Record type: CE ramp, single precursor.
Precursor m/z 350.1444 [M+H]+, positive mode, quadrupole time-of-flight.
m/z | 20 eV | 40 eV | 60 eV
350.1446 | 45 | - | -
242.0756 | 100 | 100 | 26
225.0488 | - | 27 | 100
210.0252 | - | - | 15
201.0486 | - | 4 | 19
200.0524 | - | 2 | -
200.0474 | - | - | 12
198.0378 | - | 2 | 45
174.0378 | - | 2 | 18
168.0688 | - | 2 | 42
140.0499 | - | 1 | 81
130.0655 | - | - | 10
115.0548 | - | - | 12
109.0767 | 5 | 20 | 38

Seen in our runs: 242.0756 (C13H12N3S+) tops the low-energy scan, 225.0488 (C13H9N2S+) tops the high-energy scan.
1. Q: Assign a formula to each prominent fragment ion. 242.0756 C13H12N3S+; 225.0488 C13H9N2S+; 210.0252 C12H6N2S+; 109.0767 C6H9N2+
2. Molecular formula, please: C19H19N5S
3. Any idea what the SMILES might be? Cc1nc(NC(C)c2ccnn2C)c2cc(-c3ccccc3)sc2n1
